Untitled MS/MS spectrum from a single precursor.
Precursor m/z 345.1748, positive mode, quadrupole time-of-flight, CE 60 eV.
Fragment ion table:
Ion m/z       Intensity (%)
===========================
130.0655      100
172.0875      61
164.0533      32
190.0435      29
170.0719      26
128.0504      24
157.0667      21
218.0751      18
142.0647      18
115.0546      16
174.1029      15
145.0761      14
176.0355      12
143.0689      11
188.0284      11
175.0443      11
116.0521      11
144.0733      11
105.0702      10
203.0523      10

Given [M+H]+, one obtains M = 345.1748 - 1.0073 = 344.1675 Da.
Only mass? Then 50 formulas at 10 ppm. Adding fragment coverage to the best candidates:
C18H24N4OS +1.3 ppm, 93%
C16H26FN2O3P +3.0 ppm, 80%
C11H21FN10S +5.8 ppm, 87%
C9H23F2N8O2P +7.4 ppm, 87%
C18H21FN4O2 +7.8 ppm, 86%
Formula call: C18H24N4OS | +1.3 ppm | RDBE 9
The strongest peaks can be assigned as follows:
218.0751 C11H12N3S+, loss of C7H13NO
190.0435 C9H8N3S+, loss of C9H17NO
188.0284 C9H6N3S+, loss of C9H19NO
174.1029 C10H12N3+, loss of C8H13NOS
172.0875 C10H10N3+, loss of C8H15NOS
170.0719 C10H8N3+, loss of C8H17NOS
157.0667 C8H13OS+, loss of C10H12N4
Substructures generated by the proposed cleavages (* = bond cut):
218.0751 *CSc1nncn1-c1ccccc1CC
174.1029 *c1nncn1-c1ccccc1CC
172.0875 *c1nncn1-c1ccccc1CC
170.0719 *c1nncn1-c1ccccc1CC
Pretty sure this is CCc1ccccc1-n1cnnc1SCC(=O)NC1CCCCC1 - formula checks out as C18H24N4OS.
